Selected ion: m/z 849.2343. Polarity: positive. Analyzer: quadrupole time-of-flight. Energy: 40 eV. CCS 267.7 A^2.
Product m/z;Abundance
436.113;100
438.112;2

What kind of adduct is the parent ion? [2M+Na]+
Molecular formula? C21H23N3O2S2
Note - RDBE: 12
